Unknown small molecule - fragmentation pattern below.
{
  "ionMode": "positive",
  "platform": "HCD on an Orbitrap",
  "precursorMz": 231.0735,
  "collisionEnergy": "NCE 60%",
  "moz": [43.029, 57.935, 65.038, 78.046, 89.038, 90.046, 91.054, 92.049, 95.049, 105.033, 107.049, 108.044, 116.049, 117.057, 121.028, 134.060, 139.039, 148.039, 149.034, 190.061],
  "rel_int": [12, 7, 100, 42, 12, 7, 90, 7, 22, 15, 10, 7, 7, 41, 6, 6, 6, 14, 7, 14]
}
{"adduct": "[M+Na]+", "formula": "C10H12N2O3", "smiles": "CN(C)C(=O)Nc1cccc(C(=O)O)c1"}
